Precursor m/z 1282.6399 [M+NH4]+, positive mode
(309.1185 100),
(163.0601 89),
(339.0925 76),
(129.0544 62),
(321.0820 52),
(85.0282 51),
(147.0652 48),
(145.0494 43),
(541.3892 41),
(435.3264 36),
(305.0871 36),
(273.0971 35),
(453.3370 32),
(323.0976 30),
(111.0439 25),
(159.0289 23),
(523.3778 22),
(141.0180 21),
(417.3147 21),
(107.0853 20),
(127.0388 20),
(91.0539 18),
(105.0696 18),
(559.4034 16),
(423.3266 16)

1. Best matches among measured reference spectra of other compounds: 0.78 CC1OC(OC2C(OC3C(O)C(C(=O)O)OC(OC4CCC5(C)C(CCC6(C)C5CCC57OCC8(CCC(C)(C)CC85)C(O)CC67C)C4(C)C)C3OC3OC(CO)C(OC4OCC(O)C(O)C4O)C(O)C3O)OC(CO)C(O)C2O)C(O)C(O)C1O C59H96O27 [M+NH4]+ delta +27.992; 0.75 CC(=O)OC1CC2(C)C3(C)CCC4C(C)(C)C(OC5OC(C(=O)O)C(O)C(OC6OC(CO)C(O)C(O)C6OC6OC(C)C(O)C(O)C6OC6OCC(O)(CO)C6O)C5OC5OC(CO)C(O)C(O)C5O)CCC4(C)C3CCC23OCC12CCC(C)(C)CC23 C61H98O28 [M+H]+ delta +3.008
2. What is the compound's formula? C60H96O28
3. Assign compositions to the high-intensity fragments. 339.0925 C12H19O11+; 321.0820 C12H17O10+; 309.1185 C12H21O9+; 163.0601 C6H11O5+; 129.0544 C6H9O3+
4. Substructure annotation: carboxylic acid, ester, alcohol, glycoside
5. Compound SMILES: CC(=O)OC1C(OC(=O)C(C)C)C2(CO)C(CC1(C)C)C1=CCC3C4(C)CCC(OC5OC(C)C(OC6OC(C(=O)O)C(O)C(OC7OC(CO)C(O)C(O)C7OC7OC(CO)C(O)C(O)C7O)C6O)C(O)C5O)C(C)(C)C4CCC3(C)C1(C)C(O)C2O
6. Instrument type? Orbitrap ID-X
7. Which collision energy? stepped or merged NCE 15/20/60
